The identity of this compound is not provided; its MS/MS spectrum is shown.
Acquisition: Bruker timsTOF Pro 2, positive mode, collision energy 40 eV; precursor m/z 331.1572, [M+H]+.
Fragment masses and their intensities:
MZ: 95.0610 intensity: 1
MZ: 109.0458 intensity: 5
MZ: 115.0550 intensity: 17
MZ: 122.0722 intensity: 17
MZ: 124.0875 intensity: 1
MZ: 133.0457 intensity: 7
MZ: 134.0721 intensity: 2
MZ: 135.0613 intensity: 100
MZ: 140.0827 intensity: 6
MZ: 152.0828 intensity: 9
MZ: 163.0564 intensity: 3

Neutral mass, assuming [M+H]+: 331.1572 - 1.0073 = 330.1499 Da.
Of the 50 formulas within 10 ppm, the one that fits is C17H19FN4O2 (+2.2 ppm, RDBE 10).
Fragment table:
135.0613 C9H8F+, loss of C8H12N4O2
133.0457 C9H6F+, loss of C8H14N4O2
109.0458 C7H6F+, loss of C10H14N4O2; fluorobenzyl
Substructures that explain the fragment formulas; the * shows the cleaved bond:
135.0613 *C1(c2ccccc2F)CC1
133.0457 *C1(c2ccccc2F)CC1
Verdict: O=C(NCC1CCOC1c1ncn[nH]1)C1(c2ccccc2F)CC1 (formula C17H19FN4O2).
